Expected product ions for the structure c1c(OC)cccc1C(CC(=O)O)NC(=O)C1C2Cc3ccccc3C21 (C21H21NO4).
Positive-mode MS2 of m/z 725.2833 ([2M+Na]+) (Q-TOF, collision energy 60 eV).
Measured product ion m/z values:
BIG PEAKS, over 30%: 374.137 [C21H21NNaO4+]. MID-SIZE PEAKS, 5 to 30%: 196.073 [C11H11NNaO+]. SMALL PEAKS, up to 5%: 158.060 [C10H8NO+] 200.069 [C12H10NO2+] 197.058 [C11H10NaO2+].
Collision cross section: 278.7
